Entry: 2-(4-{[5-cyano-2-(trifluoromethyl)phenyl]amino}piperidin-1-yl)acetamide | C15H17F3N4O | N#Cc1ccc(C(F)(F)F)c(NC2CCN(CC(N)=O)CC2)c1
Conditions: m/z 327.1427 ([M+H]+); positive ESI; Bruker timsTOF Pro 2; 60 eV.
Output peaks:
m/z 96.081: 11 | m/z 107.029: 16 | m/z 133.033: 10 | m/z 134.041: 41 | m/z 148.057: 20 | m/z 160.044: 100 | m/z 174.059: 8 | m/z 203.062: 45
